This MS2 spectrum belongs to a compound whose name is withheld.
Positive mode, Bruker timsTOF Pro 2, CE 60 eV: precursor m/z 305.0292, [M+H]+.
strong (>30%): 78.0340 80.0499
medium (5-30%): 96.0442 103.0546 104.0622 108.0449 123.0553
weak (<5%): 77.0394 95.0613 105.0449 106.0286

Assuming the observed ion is [M+H]+, M is 305.0292 - 1.0073 = 304.0219 Da.
Allowing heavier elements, C14H13BrN2O fits at +2.6 ppm (RDBE 9).
Explaining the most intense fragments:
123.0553 C6H7N2O+, loss of C8H7Br
108.0449 C6H6NO+, loss of C8H8BrN
106.0286 C6H4NO+, loss of C8H10BrN
104.0622 C8H8+, loss of C6H6BrN2O
103.0546 C8H7+, loss of C6H7BrN2O
80.0499 C5H6N+, loss of C9H8BrNO
78.0340 C5H4N+, loss of C9H10BrNO
Substructures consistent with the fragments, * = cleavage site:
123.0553 *NC(=O)c1cccnc1
108.0449 *C(=O)c1cccnc1
106.0286 *C(=O)c1cccnc1
104.0622 *c1cccc(C(*)C)c1
Formula C14H13BrN2O - structure CC(NC(=O)c1cccnc1)c1cccc(Br)c1.
